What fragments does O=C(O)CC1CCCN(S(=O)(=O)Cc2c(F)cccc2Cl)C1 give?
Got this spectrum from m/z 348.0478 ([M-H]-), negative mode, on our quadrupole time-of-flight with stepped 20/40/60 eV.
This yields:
strong (>30%): 280.075 142.087
medium (5-30%): 328.042 348.050
weak (<5%): 252.079 236.086 201.972
CCS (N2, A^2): 171.1
